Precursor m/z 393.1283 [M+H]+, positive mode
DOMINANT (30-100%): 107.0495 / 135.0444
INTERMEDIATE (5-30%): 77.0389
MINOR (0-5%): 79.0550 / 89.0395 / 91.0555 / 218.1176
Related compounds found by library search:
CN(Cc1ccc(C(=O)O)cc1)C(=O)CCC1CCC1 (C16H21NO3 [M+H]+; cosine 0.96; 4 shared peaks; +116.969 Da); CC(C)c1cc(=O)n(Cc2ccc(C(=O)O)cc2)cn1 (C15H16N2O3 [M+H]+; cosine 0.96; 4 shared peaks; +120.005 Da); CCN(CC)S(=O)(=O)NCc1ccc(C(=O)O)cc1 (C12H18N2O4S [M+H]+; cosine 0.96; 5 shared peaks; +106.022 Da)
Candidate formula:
C19H21FN2O4S
The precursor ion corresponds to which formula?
C19H22FN2O4S+
Any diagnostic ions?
77.0389 = phenyl
Does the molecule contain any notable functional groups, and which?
carboxylic acid; tertiary amine; sulfonamide; benzene ring; piperidine; aryl fluoride
Molecule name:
4-{[4-(4-fluorobenzenesulfonamido)piperidin-1-yl]methyl}benzoic acid
Structural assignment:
O=C(O)c1ccc(CN2CCC(NS(=O)(=O)c3ccc(F)cc3)CC2)cc1
MS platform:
Bruker timsTOF Pro 2
CE:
60 eV
CCS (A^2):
191.3
